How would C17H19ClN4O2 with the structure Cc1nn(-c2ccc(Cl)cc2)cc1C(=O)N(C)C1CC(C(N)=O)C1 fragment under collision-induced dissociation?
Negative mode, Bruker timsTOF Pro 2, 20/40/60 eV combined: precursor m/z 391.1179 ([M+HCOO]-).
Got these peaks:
(391.1200, 690); (345.1128, 581) <C17H18ClN4O2->; (250.0594, 242); (192.0645, 112); (191.0373, 1000) <C10H8ClN2->; (165.1142, 225); (150.0127, 935)
